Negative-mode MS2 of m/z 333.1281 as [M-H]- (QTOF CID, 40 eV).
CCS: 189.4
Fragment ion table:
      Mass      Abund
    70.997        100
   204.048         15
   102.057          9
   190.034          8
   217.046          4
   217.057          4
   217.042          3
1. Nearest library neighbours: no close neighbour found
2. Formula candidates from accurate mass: C17H22N2O3S (+0.8 ppm), C7H18ClF3N10 (-0.8 ppm), C18H23O4P (+5.9 ppm), C17H22F4S (-7.4 ppm), C14H26N2O3S2 (-9.3 ppm); 60 CHNOPSFCl formulas within 10 ppm
3. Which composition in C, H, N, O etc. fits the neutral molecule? C17H22N2O3S
4. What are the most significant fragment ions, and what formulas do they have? 217.057 C12H11NOS-; 204.048 C11H10NOS-; 190.034 C10H8NOS-; 102.057 C4H8NO2-
5. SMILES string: COc1ccc(-c2nc(C)c(C(C)NC(=O)C(C)(C)O)s2)cc1
6. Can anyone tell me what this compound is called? 2-hydroxy-N-{1-[2-(4-methoxyphenyl)-4-methyl-1,3-thiazol-5-yl]ethyl}-2-methylpropanamide
